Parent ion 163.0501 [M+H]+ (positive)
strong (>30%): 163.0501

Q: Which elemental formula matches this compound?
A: C8H6N2O2
Q: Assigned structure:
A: O=C(O)c1cccc2nccn12
Q: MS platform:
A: Orbitrap ID-X
Q: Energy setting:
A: 20% (normalized)
